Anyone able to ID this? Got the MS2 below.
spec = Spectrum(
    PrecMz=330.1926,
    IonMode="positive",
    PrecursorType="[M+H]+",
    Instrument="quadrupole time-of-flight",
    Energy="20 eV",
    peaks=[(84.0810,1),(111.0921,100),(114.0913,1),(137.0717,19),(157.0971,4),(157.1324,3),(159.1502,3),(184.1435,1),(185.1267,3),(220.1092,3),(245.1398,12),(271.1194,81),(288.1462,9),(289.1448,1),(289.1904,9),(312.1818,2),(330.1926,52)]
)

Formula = C17H23N5O2
Smiles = Cc1nn(C)c(C)c1C(=O)Nc1cccc(NC(=O)NC(C)C)c1
